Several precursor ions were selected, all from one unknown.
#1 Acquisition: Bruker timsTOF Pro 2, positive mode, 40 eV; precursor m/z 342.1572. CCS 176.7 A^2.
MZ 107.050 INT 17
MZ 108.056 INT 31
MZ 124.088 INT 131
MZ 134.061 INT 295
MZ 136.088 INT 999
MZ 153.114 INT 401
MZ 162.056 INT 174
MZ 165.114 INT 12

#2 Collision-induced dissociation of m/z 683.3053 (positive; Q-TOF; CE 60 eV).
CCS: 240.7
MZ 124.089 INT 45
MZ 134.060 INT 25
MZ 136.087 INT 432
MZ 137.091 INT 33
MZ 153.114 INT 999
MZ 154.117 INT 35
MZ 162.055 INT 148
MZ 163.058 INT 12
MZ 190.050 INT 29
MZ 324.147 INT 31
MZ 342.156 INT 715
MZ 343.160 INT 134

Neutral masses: 341.1499 from 342.1572 as [M+H]+; 341.1490 from 683.3053 as [2M+H]+.
What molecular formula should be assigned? C17H19N5O3. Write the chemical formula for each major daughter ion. from the [M+H]+ precursor, 162.056 C9H8NO2+, 153.114 C7H13N4+, 136.088 C7H10N3+, 134.061 C8H8NO+, 124.088 C6H10N3+. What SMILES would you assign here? C(C(=O)NCCc1nnc2n1CCC2)N1C(=O)COc2ccccc21.
